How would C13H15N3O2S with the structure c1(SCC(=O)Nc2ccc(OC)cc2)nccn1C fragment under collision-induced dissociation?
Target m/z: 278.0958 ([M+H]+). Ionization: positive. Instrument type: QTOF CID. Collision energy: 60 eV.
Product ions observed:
    71.990; 77% = C2H2NS+
    77.039; 71% = C6H5+
    81.045; 30% = C4H5N2+
    82.053; 92% = C4H6N2+
    83.060; 100% = C4H7N2+
    93.045; 24%
    93.057; 52% = C6H7N+
    94.041; 21%
    94.052; 20%
    95.060; 95%
    104.050; 53% = C7H6N+
    113.017; 47% = C4H5N2S+
    120.045; 24% = C7H6NO+
    121.052; 32% = C7H7NO+
    127.033; 72% = C5H7N2S+
    132.044; 63% = C8H6NO+
